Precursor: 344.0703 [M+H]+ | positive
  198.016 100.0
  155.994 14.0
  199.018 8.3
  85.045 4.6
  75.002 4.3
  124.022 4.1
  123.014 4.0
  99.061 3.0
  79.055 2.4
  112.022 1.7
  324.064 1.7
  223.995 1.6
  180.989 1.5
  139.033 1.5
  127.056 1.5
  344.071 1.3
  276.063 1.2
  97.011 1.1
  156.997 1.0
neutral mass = 343.0625
formula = C14H15F2N3OS2
smiles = Cc1ccsc1-c1nsc(NC(=O)CC2CCCC2(F)F)n1
name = 2-(2,2-difluorocyclopentyl)-N-[3-(3-methylthiophen-2-yl)-1,2,4-thiadiazol-5-yl]acetamide
instrument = Bruker timsTOF Pro 2
collision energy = 40 eV
ccs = 176.1
